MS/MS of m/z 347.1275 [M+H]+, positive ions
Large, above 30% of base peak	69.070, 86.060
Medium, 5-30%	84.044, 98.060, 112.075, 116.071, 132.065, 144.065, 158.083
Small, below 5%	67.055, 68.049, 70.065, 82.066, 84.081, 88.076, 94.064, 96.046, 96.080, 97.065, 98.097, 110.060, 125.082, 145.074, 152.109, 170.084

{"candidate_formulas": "C14H22N2O6S (+1.1 ppm), C16H19N4O3P (+2.2 ppm), C11H19F4N4O2P (+5.9 ppm); 90 CHNOPSFCl formulas within 10 ppm", "formula": "C14H22N2O6S", "fragments": "116.071 C5H10NO2+, 112.075 C6H10NO+, 98.060 C5H8NO+, 86.060 C4H8NO+, 69.070 C5H9+", "rdbe": "5", "groups": "carboxylic acid; amide; sulfonamide; morpholine", "smiles": "O=C(O)C1CN(S(=O)(=O)C2CN(C(=O)C3CCCC3)C2)CCO1", "name": "4-[(1-cyclopentanecarbonylazetidin-3-yl)sulfonyl]morpholine-2-carboxylic acid", "instrument": "Bruker timsTOF Pro 2", "collision_energy": "60 eV", "ccs": "177.1"}
